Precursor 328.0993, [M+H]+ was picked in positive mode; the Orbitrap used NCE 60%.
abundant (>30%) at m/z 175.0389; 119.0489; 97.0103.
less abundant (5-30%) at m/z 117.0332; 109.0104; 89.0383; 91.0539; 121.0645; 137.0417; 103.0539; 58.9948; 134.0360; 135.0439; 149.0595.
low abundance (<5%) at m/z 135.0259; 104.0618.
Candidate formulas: C19H10FN5 (0.0 ppm), C18H17NO3S (-2.7 ppm), C10H19ClFN5O2S (-3.6 ppm), C10H15F6NO4 (+4.6 ppm); 33 CHNOPSFCl formulas within 5 ppm. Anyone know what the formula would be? C18H17NO3S. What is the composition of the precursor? C18H18NO3S+. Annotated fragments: 175.0389 C10H7O3+, 121.0645 C8H9O+, 119.0489 C8H7O+, 117.0332 C8H5O+, 109.0104 C6H5S+, 97.0103 C5H5S+, 91.0539 C7H7+, 89.0383 C7H5+. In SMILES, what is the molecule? COc1cccc2cc(C(=O)NCC3(c4ccsc4)CC3)oc12.
